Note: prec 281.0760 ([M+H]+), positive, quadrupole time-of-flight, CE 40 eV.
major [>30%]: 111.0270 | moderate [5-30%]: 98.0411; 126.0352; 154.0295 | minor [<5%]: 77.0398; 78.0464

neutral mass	280.0682
precursor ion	C13H14FN2O2S+
fragments	154.0295 C7H5FNO2+; 126.0352 C6H5FNO+; 98.0411 C5H5FN+
formula	C13H13FN2O2S
rdbe	8
groups	amide, pyridine, thiophene, aryl fluoride
smiles	c1c(F)ccc(=O)n1CC(=O)NCc1sccc1C
